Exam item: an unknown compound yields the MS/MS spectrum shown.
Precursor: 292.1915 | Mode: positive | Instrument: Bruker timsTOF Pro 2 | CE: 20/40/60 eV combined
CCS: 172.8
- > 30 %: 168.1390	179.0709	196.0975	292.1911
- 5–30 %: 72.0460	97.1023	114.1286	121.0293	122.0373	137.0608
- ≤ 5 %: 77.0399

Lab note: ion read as [M+H]+, so M = 292.1915 - 1.0073 = 291.1842 Da.
10 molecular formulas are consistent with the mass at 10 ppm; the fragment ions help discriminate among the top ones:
C17H25NO3 +2.7 ppm, 95%
C15H27F2NS +3.4 ppm, 63%
C12H26ClN5O +5.6 ppm, 95%
C11H26N5O2P +6.2 ppm, 89%
C10H22FN7O2 +8.0 ppm, 60%
Coverage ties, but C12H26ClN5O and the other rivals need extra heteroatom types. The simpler C17H25NO3 is right (+2.7 ppm; RDBE 6).
Which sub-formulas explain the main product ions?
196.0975 C10H14NO3+, loss of C7H12
179.0709 C10H11O3+, loss of C7H15N
168.1390 C10H18NO+, loss of C7H8O2
122.0373 C7H6O2+, loss of C10H20NO
114.1286 C7H16N+, loss of C10H10O3
Spectrum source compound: C1(NC(=O)CCOc2ccccc2OC)CCCCC1C, C17H25NO3.
